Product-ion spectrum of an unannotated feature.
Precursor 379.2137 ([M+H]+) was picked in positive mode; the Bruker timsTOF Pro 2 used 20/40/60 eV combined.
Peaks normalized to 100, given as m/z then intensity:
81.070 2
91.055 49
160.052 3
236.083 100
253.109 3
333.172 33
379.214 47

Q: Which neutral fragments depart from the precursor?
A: C2H6O (ethanol) to 333.172
Q: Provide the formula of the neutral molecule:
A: C22H26N4O2
Q: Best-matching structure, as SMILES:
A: CCOC1CC(CCNC(=O)c2cnc3c(cnn3Cc3ccccc3)c2)C1
